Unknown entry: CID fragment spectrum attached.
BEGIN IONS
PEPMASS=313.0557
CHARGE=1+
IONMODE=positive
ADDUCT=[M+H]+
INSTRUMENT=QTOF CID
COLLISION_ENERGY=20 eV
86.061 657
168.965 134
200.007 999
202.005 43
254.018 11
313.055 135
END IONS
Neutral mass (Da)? 312.0473
Which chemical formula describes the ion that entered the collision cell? C13H18BrN2O2+
What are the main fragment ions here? 200.007 C8H11BrN+; 168.965 C7H6Br+; 86.061 C4H8NO+
Give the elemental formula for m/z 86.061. C4H8NO+
Mass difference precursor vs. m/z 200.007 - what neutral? C5H7NO2
Which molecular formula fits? C13H17BrN2O2
Ring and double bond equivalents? 6
Functional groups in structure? amide; secondary amine; benzene ring; morpholine; aryl bromide
Structure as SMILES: C(c1ccccc1Br)N(C)C(=O)C1COCCN1
Title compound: N-[(2-bromophenyl)methyl]-N-methylmorpholine-3-carboxamide
